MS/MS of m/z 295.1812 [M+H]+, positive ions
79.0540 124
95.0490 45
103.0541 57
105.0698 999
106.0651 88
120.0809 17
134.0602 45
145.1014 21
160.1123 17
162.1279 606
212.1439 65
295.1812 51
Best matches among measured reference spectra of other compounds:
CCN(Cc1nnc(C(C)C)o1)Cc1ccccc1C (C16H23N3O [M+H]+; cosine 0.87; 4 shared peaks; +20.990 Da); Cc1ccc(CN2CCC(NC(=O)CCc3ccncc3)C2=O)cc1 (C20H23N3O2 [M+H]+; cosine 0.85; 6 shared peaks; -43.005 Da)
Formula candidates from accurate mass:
C19H22N2O (+2.4 ppm), C9H20F2N8O (+3.8 ppm), C9H23FN8S (-3.8 ppm), C18H27ClO (-3.8 ppm), C11H26N4O3S (+4.6 ppm); 8 CHNOPSFCl formulas within 5 ppm
What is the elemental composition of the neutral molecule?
C19H22N2O
PRECURSOR_FORMULA:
C19H23N2O+
What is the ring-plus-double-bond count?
10
Write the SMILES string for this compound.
Cc1ccccc1CN(C(=O)c1[nH]ccc1C1CC1)C1CC1
Instrument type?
Orbitrap ID-X
CE:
merged NCE 20/30/60
